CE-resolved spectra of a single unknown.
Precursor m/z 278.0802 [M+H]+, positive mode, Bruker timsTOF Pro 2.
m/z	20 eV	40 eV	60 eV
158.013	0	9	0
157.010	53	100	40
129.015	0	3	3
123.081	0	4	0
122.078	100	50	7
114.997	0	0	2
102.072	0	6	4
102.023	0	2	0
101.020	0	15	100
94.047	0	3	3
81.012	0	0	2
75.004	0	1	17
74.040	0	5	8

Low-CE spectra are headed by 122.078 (C5H10F2N+); high-CE spectra are headed by 101.020 (C5H3F2+).
{"fragments": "157.010 C7H3F2O2+; 122.078 C5H10F2N+; 101.020 C5H3F2+; 75.004 C3HF2+", "formula": "C12H11F4NO2", "smiles": "O=C(c1c(O)cc(F)cc1F)N(CC(F)F)C1CC1"}
